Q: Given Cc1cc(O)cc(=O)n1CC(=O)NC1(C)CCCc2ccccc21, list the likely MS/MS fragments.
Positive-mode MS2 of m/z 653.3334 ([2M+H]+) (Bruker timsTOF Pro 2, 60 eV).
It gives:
# m/z, relative abundance
166.050, 1.00
145.102, 0.43
138.056, 0.11
